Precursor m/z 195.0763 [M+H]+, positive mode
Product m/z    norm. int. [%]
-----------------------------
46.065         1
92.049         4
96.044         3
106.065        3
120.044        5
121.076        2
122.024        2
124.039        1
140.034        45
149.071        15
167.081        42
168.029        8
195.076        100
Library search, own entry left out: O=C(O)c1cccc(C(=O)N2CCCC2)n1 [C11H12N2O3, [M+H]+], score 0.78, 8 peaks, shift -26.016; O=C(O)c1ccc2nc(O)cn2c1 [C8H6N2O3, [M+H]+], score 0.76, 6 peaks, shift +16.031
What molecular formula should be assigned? C9H10N2O3
Which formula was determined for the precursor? C9H11N2O3+
Peak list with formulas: 167.081 C8H11N2O2+, 149.071 C8H9N2O+, 120.044 C7H6NO+
Report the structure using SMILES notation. CN(C)C(=O)c1cccc(C(=O)O)n1
MS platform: Orbitrap ID-X
Collision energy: NCE 20
